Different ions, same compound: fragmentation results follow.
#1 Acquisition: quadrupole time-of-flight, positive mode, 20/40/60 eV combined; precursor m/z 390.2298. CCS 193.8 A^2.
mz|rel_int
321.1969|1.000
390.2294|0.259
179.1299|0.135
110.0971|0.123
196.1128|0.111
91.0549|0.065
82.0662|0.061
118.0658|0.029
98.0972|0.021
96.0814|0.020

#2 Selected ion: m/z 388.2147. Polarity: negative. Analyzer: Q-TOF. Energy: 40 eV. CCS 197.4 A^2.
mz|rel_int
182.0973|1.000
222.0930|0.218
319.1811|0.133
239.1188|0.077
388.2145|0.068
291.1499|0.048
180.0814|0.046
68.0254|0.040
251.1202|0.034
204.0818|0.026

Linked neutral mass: 389.2225 from 390.2298 as [M+H]+; 389.2220 from 388.2147 as [M-H]-
FORMULA: C23H27N5O
FRAGMENTS: from the [M+H]+ precursor, 321.1969 C21H25N2O+; 196.1128 C14H14N+; 179.1299 C9H15N4+; 110.0971 C7H12N+; 91.0549 C7H7+
SMILES: n1(CC2CCN(CC(=O)Nc3ccccc3Cc3ccccc3)CC2)ccnn1
